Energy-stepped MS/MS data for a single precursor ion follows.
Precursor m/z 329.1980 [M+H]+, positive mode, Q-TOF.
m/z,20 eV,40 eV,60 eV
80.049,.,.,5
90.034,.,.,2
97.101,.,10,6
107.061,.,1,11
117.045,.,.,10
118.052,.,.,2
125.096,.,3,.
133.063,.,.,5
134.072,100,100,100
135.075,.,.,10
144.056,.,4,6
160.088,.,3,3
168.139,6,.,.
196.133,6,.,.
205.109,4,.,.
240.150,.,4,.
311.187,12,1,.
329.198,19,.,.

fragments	311.187 C18H23N4O+, 134.072 C7H8N3+, 117.045 C7H5N2+, 107.061 C6H7N2+, 97.101 C7H13+
formula	C18H24N4O2
smiles	CC(NC(=O)CC1CCCCC1)C(=O)Nc1cccc2[nH]cnc12
